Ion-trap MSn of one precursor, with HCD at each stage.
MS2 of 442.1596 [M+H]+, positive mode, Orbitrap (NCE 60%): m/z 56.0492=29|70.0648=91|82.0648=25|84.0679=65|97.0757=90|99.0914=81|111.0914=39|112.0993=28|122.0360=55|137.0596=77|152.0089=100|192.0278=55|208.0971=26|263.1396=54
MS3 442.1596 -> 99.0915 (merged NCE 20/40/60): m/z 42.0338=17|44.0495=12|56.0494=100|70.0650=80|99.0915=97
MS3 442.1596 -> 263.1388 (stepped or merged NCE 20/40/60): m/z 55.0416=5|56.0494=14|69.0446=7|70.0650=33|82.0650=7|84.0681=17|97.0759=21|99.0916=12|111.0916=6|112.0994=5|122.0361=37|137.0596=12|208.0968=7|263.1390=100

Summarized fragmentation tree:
C23H25FN3O3S+ -(C18H14FNO3S)-> C5H11N2+
C23H25FN3O3S+ -(C9H6FNS)-> C14H19N2O3+
FORMULA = C23H24FN3O3S
SMILES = COc1ccccc1OCC(=O)N1CCN(Cc2nc(-c3ccc(F)cc3)cs2)CC1
